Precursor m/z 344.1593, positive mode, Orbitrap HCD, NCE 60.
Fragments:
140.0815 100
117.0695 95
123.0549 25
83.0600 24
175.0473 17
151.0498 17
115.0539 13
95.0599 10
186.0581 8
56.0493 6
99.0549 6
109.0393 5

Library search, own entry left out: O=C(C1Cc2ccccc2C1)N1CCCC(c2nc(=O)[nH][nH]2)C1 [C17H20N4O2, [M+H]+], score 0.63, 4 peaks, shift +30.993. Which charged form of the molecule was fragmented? [M+H]+. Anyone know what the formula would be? C18H21N3O4. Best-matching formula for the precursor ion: C18H22N3O4+. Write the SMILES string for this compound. COC(=O)C(Cc1c[nH]n(C)c1=O)NC(=O)C1Cc2ccccc2C1.
